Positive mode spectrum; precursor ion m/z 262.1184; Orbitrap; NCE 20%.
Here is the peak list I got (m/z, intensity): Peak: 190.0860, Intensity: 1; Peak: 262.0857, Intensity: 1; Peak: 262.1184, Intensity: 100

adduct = [M+H]+
neutral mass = 261.1113
candidate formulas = C13H15N3O3 (-0.8 ppm), C8H16ClN7O (+2.4 ppm), C7H16N7O2P (+3.1 ppm), C8H15F4N3O2 (+4.2 ppm); 8 CHNOPSFCl formulas within 5 ppm
formula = C13H15N3O3
smiles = COc1cc(OC)cc(-c2nnc3n2CCOC3)c1
name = 3-(3,5-dimethoxyphenyl)-5H,6H,8H-[1,2,4]triazolo[3,4-c][1,4]oxazine
